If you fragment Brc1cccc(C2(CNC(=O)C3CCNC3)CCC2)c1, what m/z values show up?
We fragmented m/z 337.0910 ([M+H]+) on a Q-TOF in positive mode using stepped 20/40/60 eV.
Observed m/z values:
medium (5-30%): 70.0655 [C4H8N+] 86.0603 [C4H8NO+] 223.0118 [C11H12Br+] | large (>30%): 98.0604 [C5H8NO+] 168.9653 [C7H6Br+] 337.0915 [C16H22BrN2O+]
CCS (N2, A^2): 171.7
